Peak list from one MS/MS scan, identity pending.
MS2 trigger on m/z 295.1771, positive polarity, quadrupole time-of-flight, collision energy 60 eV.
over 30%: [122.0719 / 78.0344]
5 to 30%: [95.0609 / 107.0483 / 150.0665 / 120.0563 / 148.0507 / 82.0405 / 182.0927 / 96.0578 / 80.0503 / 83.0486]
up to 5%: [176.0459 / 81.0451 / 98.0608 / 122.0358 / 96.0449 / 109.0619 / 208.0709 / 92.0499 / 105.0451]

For [M+H]+ the neutral molecule weighs 295.1771 - 1.0073 = 294.1698.
Filtering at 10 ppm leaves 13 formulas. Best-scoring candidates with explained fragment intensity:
C14H22N4O3 +2.2 ppm, 99%
C12H27N2O4P -3.5 ppm, 67%
C13H27ClN2O3 -4.1 ppm, 57%
C12H19FN8 -6.3 ppm, 92%
Alternative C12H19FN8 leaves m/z 182.0927 unexplained; C14H22N4O3 annotates it as C8H12N3O2+.
Fragment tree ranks C14H22N4O3 first (+2.2 ppm, RDBE 6).
Annotated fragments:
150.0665 C7H8N3O+, loss of C7H15NO2
148.0507 C7H6N3O+, loss of C7H17NO2
122.0719 C6H8N3+, loss of C8H15NO3
120.0563 C6H6N3+, loss of C8H17NO3
78.0344 C5H4N+, loss of C9H19N3O3
Final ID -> c1(C(=O)NC(CC)CC)nnc2n1CC(C(=O)OC)CC2 | C14H22N4O3
